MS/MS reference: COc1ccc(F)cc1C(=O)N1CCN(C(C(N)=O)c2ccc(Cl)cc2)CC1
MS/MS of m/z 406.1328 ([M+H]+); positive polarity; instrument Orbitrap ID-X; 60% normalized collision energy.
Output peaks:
<p m="95.0491" h="0.04"/>
<p m="97.0447" h="0.09"/>
<p m="110.0162" h="0.05"/>
<p m="113.0152" h="0.08"/>
<p m="113.0397" h="0.07"/>
<p m="123.0352" h="0.06"/>
<p m="125.0396" h="0.02"/>
<p m="133.0522" h="0.04"/>
<p m="140.0261" h="0.49"/>
<p m="153.0345" h="1.00"/>
<p m="156.0217" h="0.04"/>
